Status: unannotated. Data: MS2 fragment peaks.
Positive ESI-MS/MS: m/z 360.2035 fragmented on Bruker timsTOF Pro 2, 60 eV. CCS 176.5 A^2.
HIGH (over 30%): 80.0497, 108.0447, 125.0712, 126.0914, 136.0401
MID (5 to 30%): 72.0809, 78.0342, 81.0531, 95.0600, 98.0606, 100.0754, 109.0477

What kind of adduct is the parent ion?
[M+H]+
Molecule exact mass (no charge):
359.1957
Annotated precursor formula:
C18H26N5O3+
Product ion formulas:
136.0401 C7H6NO2+, 126.0914 C7H12NO+, 125.0712 C6H9N2O+, 108.0447 C6H6NO+, 80.0497 C5H6N+
Loss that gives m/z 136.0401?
C11H20N4O
What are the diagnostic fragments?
100.0754 = methylene-morpholinium
Candidate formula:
C18H25N5O3
Unsaturation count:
9
Deduced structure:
O=C(Cn1ccccc1=O)NCC1OCCN(CC)C1c1ccnn1C
